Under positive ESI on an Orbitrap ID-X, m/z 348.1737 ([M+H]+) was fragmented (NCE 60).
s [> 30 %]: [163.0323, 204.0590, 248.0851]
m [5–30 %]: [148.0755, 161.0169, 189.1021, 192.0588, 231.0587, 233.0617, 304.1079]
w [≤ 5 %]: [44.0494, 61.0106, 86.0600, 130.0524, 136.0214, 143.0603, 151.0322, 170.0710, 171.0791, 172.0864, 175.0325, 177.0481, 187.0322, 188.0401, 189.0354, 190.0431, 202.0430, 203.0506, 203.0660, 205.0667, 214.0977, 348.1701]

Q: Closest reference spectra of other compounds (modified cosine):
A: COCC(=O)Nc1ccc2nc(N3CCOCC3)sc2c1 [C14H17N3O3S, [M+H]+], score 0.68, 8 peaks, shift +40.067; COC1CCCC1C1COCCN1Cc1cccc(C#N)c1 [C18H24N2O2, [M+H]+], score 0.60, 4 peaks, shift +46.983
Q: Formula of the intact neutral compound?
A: C18H25N3O2S
Q: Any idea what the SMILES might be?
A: CC(C)Sc1nc(N2CCOCC2)c2c(c1C#N)CC(C)(C)OC2
